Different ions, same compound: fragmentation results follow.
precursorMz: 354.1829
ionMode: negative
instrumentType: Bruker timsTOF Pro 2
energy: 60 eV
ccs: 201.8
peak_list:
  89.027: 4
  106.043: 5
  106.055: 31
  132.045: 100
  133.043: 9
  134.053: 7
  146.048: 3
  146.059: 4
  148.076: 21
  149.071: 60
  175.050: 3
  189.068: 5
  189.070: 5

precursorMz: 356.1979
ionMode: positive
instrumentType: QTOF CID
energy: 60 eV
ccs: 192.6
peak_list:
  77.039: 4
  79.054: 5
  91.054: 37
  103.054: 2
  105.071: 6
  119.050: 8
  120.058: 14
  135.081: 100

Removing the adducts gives 355.1902 from 354.1829 as [M-H]-, 355.1906 from 356.1979 as [M+H]+.
1. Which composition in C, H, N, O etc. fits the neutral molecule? C20H25N3O3
2. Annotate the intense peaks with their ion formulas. from the [M-H]- precursor, 189.068 C10H9N2O2-; 149.071 C8H9N2O-; 148.076 C9H10NO-; 132.045 C8H6NO-; 106.055 C6H6N2-
3. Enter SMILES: COc1ccc(CN(C)CC(=O)Nc2ccc(NC(C)=O)cc2)cc1C
